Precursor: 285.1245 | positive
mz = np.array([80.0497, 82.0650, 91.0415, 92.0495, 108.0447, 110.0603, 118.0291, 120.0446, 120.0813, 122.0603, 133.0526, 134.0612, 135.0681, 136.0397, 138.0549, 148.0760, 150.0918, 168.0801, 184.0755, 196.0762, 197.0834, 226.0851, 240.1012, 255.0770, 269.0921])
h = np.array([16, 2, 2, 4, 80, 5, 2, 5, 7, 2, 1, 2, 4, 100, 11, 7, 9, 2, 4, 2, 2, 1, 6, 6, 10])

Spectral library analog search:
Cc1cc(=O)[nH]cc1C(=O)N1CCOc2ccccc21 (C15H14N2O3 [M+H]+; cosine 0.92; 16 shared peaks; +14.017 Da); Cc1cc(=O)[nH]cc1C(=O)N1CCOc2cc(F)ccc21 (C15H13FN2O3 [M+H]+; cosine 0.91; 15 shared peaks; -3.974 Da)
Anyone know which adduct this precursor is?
[M+H]+
Possible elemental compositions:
C11H19F3N2OS (+0.7 ppm), C14H21O4P (-1.8 ppm), C16H16N2O3 (+4.0 ppm); 31 CHNOPSFCl formulas within 10 ppm
What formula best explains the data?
C16H16N2O3
Double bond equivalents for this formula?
10
SMILES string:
Cc1ccc2c(c1)OCCN2C(=O)c1c[nH]c(=O)cc1C
Which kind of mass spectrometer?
Bruker timsTOF Pro 2
Energy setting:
40 eV
Collision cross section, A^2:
167.3
